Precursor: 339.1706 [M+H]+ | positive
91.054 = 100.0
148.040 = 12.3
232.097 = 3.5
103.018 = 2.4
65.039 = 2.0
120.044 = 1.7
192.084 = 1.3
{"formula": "C20H22N2O3", "smiles": "NC(=O)c1ccc(C(=O)N2CCC(COCc3ccccc3)C2)cc1", "name": "4-{3-[(benzyloxy)methyl]pyrrolidine-1-carbonyl}benzamide", "instrument": "Bruker timsTOF Pro 2", "collision_energy": "40 eV", "ccs": "180.3"}
